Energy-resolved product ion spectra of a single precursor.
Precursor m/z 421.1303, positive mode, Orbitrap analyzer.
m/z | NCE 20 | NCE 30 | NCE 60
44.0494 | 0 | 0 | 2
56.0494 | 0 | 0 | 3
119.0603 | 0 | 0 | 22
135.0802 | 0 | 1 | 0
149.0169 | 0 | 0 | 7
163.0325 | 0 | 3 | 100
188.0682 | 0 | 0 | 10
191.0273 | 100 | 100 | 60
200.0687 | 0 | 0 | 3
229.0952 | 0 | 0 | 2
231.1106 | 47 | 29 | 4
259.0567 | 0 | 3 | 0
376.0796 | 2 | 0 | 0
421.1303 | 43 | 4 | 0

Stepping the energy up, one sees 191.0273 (C9H7N2OS+) lose its lead to 163.0325 (C8H7N2S+).
Adduct: [M+H]+
Fragments: 231.1106 C11H14F3N2+, 191.0273 C9H7N2OS+, 188.0682 C9H9F3N+, 163.0325 C8H7N2S+, 119.0603 C7H7N2+
Formula: C20H19F3N4OS
Smiles: O=C(CSc1nc2ccccc2[nH]1)N1CCN(c2cccc(C(F)(F)F)c2)CC1
